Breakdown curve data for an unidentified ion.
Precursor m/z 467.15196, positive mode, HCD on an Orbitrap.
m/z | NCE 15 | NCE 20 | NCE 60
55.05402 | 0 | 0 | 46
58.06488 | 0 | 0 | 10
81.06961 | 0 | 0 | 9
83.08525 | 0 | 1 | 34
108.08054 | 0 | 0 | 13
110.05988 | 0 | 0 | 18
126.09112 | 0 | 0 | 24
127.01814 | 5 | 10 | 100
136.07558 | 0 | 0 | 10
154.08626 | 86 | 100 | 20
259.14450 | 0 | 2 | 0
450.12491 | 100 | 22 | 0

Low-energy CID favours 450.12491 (C21H25ClN3O4S+), whereas high-energy CID favours 127.01814 (C9H3O+).
State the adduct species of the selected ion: [M+NH4]+
Assigned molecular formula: C21H24ClN3O4S
Proposed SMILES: CCC1CC(C(=O)Nc2ccc(C)c(S(=O)(=O)Nc3ccc(Cl)cc3)c2)CC(=O)N1
